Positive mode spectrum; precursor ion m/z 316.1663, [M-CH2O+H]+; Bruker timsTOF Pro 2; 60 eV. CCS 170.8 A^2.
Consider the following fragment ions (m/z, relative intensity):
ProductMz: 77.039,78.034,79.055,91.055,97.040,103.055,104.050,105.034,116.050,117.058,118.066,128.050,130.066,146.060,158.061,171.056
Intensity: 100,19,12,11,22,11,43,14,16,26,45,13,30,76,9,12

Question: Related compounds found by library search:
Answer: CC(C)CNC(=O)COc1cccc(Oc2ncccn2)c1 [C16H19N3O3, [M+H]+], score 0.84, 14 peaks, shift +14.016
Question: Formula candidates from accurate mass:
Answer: C10H25ClFN7O3 (+1.3 ppm), C18H23N3O4 (+2.1 ppm), C10H27N5O6S (+4.0 ppm), C13H23F4N3O3 (+5.9 ppm); 48 CHNOPSFCl formulas within 10 ppm
Question: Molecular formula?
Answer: C18H23N3O4
Question: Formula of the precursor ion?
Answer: C17H22N3O3+
Question: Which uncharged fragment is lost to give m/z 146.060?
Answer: C8H14N2O2
Question: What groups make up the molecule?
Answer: amide; urea; benzene ring; piperidine
Question: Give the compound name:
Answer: 1-{1-[3-(1,3-dioxaindan-5-yl)propanoyl]piperidin-3-yl}imidazolidin-2-one
Question: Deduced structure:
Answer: O=C(CCc1ccc2c(c1)OCO2)N1CCCC(N2CCNC2=O)C1
